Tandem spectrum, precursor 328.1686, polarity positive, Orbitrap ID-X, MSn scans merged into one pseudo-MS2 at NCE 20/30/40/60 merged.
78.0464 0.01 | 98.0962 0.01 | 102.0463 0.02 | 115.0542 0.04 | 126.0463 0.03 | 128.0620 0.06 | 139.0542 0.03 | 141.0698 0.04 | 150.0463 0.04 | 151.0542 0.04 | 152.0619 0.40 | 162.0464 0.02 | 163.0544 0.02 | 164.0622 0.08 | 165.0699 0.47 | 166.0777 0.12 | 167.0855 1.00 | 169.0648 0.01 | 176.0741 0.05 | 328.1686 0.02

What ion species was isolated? [M+H]+
Neutral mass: 327.1623
Molecular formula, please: C23H21NO
Assign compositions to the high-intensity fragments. 167.0855 C13H11+, 166.0777 C13H10+, 165.0699 C13H9+, 164.0622 C13H8+, 128.0620 C10H8+
From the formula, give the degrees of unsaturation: 14
Which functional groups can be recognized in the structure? amide; benzene ring
Proposed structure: O=C(NC(c1ccccc1)c1ccccc1)C1CC1c1ccccc1
